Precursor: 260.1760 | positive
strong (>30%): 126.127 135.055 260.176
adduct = [M+H]+
candidate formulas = C15H21N3O (+1.0 ppm), C12H22FN3O2 (-3.4 ppm)
formula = C15H21N3O
fragments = 135.055 C7H7N2O+, 126.127 C8H16N+
smiles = Cc1ccncc1NC(=O)N1CCC2(CCCC2)C1
instrument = Orbitrap ID-X
collision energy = NCE 20
